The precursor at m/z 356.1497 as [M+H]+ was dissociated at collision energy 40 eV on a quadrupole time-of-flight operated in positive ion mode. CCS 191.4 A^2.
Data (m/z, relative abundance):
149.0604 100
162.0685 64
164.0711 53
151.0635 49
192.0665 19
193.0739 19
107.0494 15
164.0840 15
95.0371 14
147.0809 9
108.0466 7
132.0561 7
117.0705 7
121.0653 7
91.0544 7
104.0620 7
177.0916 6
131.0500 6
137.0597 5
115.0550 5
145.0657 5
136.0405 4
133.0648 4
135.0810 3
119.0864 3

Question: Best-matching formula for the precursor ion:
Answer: C20H22NO5+
Question: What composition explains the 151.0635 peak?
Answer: C8H9NO2+
Question: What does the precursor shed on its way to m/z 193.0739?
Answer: C10H11O2
Question: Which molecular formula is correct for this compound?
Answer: C20H21NO5
Question: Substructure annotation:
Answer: amide, methoxy, benzene ring
Question: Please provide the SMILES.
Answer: c12ccc(NC(=O)COc3ccc(C=CC)cc3OC)cc1OCCO2
